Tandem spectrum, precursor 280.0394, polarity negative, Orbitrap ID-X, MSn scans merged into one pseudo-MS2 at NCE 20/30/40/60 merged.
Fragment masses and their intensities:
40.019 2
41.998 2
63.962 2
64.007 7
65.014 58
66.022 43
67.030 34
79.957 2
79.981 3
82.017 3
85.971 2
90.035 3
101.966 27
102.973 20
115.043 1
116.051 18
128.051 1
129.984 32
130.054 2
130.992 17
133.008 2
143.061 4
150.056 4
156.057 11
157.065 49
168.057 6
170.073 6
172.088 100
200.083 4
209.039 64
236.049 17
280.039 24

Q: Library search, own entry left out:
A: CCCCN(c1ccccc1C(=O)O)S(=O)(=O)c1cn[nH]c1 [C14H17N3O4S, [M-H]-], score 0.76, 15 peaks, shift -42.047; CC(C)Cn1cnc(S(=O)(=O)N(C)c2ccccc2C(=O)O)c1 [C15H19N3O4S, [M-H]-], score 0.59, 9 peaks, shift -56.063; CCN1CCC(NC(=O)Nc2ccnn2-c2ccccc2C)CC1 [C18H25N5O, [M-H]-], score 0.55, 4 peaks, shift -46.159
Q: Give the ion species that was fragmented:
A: [M-H]-
Q: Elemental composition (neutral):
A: C11H11N3O4S
Q: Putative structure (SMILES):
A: CN(c1ccccc1C(=O)O)S(=O)(=O)c1cn[nH]c1
